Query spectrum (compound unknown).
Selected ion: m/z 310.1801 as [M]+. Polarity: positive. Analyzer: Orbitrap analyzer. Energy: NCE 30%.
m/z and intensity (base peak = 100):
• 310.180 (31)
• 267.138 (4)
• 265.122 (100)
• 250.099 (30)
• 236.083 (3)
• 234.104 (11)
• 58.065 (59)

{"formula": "C20H24NO2+", "name": "N-Methylnuciferine", "smiles": "COc1cc2c3c(c1OC)-c1ccccc1CC3[N+](C)(C)CC2"}
